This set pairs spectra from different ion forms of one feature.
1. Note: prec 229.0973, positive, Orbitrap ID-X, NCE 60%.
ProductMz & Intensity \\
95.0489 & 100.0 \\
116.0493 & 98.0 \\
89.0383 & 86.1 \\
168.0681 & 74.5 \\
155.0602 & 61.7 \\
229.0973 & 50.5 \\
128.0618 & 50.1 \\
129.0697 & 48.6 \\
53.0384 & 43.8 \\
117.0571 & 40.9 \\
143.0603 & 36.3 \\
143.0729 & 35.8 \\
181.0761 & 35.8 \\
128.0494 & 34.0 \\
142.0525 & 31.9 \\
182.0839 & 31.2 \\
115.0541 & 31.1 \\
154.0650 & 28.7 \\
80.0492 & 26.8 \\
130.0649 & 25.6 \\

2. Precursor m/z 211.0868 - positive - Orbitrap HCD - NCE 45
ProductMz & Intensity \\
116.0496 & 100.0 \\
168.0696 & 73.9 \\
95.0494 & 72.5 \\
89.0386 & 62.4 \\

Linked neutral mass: 228.0900 from 229.0973 as [M+H]+; 228.0901 from 211.0868 as [M+H-H2O]+
formula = C13H12N2O2
fragments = from the [M+H]+ precursor, 181.0761 C12H9N2+; 168.0681 C11H8N2+; 155.0602 C10H7N2+; 143.0603 C9H7N2+; 128.0494 C9H6N+
name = 3-cyclopropyl-1-phenyl-1H-pyrazole-5-carboxylic acid
smiles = O=C(O)c1cc(C2CC2)nn1-c1ccccc1
